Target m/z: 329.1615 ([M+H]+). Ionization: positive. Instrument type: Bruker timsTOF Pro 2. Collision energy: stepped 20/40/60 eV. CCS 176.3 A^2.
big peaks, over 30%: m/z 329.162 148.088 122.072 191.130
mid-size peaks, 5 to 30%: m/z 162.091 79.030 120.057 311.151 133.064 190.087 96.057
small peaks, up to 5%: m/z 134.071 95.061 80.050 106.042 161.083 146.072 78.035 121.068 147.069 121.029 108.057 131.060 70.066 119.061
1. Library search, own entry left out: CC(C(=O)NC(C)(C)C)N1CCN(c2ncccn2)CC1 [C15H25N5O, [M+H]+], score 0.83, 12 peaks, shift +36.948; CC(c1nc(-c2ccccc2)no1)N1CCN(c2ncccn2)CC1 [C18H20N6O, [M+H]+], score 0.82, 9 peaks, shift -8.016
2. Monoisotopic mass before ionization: 328.1535
3. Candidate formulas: C17H20N4O3 (+2.1 ppm), C9H24N6O5S (+4.1 ppm), C12H26FN2O5P (-6.4 ppm); 43 CHNOPSFCl formulas within 10 ppm
4. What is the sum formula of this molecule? C17H20N4O3
5. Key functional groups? carboxylic acid; tertiary amine; benzene ring; piperazine; pyrimidine
6. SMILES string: O=C(O)c1ccccc1OCCN1CCN(c2ncccn2)CC1
